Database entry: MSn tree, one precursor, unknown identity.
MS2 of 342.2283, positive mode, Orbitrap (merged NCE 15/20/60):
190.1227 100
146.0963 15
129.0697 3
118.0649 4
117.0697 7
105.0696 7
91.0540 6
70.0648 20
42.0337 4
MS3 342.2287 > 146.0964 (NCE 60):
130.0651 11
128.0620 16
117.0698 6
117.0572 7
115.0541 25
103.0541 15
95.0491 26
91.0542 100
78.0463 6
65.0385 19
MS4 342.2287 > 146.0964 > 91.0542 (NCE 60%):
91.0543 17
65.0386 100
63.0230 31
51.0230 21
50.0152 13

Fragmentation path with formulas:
C19H28N5O+ -(C9H16N4O)-> C10H12N+ -(C3H5N)-> C7H7+
Q: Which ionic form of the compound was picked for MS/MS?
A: [M+H]+
Q: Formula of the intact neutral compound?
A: C19H27N5O
Q: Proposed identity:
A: 4-[1-(1-cyclohexyl-1H-1,2,3,4-tetrazol-5-yl)ethyl]-2-phenylmorpholine
Q: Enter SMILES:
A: CC(c1nnnn1C1CCCCC1)N1CCOC(c2ccccc2)C1
